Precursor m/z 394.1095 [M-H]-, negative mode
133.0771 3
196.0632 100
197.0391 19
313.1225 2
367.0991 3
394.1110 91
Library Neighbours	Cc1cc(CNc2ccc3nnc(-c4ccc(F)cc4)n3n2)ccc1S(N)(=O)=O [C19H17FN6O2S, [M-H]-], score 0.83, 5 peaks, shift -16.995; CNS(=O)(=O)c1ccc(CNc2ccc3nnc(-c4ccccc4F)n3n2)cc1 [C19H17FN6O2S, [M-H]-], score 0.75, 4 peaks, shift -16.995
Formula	C18H17N7O2S
Precursor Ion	C18H16N7O2S-
Fragments	197.0391 C8H9N2O2S-; 196.0632 C10H6N5-
Name	2-methyl-4-({[3-(pyridin-2-yl)-[1,2,4]triazolo[4,3-b]pyridazin-6-yl]amino}methyl)benzene-1-sulfonamide
Smiles	n1nc2ccc(NCc3ccc(S(N)(=O)=O)c(C)c3)nn2c1-c1ccccn1
Instrument	Bruker timsTOF Pro 2
Collision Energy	20 eV
Ccs	189.4
